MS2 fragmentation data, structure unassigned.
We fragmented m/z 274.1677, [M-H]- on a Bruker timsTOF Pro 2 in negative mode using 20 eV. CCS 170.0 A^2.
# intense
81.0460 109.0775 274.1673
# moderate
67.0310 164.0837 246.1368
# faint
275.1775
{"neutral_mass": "275.1746", "neutral_losses": "C2H4 (ethylene) to 246.1368", "formula": "C14H21N5O", "rdbe": "7", "smiles": "CCn1nc(C)cc1C(=O)NCC(C)Cn1cccn1"}
